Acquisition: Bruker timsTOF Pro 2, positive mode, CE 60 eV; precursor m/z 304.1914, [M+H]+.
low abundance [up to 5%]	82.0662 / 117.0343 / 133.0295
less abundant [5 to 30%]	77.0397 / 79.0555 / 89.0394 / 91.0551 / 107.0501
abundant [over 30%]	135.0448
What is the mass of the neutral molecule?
303.1834
Proposed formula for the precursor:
C18H26NO3+
Assigned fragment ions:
135.0448 C8H7O2+; 117.0343 C8H5O+; 107.0501 C7H7O+; 91.0551 C7H7+; 89.0394 C7H5+; 79.0555 C6H7+; 77.0397 C6H5+
Give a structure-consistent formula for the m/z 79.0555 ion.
C6H7+
Product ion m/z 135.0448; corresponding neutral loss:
C10H19NO
Peaks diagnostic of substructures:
91.0551 = benzyl/tropylium, 77.0397 = phenyl
Determine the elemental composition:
C18H25NO3
Calc. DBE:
7
Present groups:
carboxylic acid, tertiary amine, benzene ring, piperidine
SMILES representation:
O=C(O)c1cccc(CN2CCC(C3CCCCO3)CC2)c1
